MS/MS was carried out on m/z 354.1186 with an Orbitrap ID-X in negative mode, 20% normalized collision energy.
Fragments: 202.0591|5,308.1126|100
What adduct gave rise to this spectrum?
[M+HCOO]-
Candidate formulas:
C10H20ClN5O4 (0.0 ppm), C9H20FN7S2 (-0.5 ppm), C14H14F3N5 (+0.9 ppm), C10H19F4NO5 (+1.5 ppm), C15H19NO6 (-2.7 ppm); 11 CHNOPSFCl formulas within 5 ppm
Formula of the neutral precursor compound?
C14H14F3N5
Which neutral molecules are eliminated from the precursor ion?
CH2O2 (formic acid from the adduct) to 308.1126
Best-matching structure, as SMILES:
Cc1nc(NC2CN(c3ccccn3)C2)cc(C(F)(F)F)n1
